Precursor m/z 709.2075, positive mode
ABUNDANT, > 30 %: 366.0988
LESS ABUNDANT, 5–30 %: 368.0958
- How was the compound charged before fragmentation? [2M+Na]+
- MONOISOTOPIC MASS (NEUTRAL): 343.1088
- Which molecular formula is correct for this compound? C18H18ClN3O2
- Which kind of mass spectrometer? Bruker timsTOF Pro 2
- Which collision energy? 60 eV
- Collision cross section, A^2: 260.3
